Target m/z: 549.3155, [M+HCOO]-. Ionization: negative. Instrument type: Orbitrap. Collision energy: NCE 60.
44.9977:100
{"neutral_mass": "504.3173", "formula": "C24H40N8O4", "rdbe": "9", "groups": "alcohol; piperidine; pyrimidine", "smiles": "OCCN(CCO)c1nc(N2CCCCC2)c2nc(N(CCO)CCO)nc(N3CCCCC3)c2n1", "name": "dipyridamole"}
